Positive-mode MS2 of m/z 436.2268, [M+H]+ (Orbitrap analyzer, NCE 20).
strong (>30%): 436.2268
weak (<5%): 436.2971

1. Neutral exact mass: 435.2194
2. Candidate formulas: C20H27F2N7O2 (+0.2 ppm), C24H35Cl2N3 (-2.9 ppm), C17H33F4N3O3S (+3.8 ppm), C16H35F2N3O6S (-4.5 ppm); 59 CHNOPSFCl formulas within 5 ppm
3. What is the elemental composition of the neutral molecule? C20H27F2N7O2
